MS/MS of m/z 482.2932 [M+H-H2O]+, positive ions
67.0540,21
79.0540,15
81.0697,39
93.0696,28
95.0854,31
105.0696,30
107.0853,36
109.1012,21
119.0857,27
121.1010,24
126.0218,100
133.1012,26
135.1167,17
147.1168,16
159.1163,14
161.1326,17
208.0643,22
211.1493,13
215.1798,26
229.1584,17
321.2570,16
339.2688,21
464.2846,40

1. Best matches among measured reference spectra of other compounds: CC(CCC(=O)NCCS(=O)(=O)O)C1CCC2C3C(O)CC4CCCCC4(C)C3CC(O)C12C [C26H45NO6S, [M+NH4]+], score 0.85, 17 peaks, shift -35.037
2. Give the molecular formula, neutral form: C26H45NO6S
3. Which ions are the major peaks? 464.2846 C26H42NO4S+; 126.0218 C2H8NO3S+; 81.0697 C6H9+
4. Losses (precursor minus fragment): H2O (water) to 464.2846
5. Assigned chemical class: Steroids and steroid derivatives / Bile acids, alcohols and derivatives
6. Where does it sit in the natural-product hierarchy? Terpenoids > Steroids
7. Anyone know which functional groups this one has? amide; alcohol; sulfonic acid; steroid-type tetracycle
8. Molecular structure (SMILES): CC(CCC(=O)NCCS(=O)(=O)O)C1CCC2C3CCC4CC(O)CCC4(C)C3CC(O)C12C
9. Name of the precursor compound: Taurodeoxycholic acid
10. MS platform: Orbitrap ID-X
11. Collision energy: stepped or merged NCE 20/30/60
